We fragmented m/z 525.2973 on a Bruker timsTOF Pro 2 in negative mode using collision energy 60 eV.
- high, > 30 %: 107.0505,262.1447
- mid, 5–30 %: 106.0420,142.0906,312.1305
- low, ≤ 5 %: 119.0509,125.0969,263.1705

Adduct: [2M-H]-
Formula: C15H21NO3
Groups: amide, phenol, benzene ring
Name: N-[2-(3-hydroxyphenyl)ethyl]-2-(oxan-4-yl)acetamide
Smiles: C(CNC(=O)CC1CCOCC1)c1cccc(O)c1
